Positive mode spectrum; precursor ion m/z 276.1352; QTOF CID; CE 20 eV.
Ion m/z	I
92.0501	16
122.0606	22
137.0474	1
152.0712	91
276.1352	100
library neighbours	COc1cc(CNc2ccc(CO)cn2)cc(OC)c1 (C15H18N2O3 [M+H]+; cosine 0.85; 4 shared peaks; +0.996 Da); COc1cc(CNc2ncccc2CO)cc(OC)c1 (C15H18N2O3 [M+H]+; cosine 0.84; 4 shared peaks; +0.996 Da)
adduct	[M+H]+
candidate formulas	C11H18FN3O4 (-0.8 ppm), C12H22NO4P (-2.6 ppm), C14H17N3O3 (+3.4 ppm), C9H18ClN7O (+6.5 ppm); 18 CHNOPSFCl formulas within 10 ppm
formula	C14H17N3O3
smiles	COc1ccnc(Cn2cnc(C)c(C)c2=O)c1OC
